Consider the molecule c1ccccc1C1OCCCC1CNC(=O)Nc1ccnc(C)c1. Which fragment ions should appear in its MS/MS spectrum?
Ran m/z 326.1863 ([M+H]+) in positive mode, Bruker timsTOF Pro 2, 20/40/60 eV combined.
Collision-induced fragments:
> 92.060(7)
> 108.071(4)
> 109.076(100) = C6H9N2+
> 122.061(4) = C7H8NO+
> 128.061(6) = C10H8+
> 129.073(4)
> 135.055(10) = C7H7N2O+
> 326.184(23)
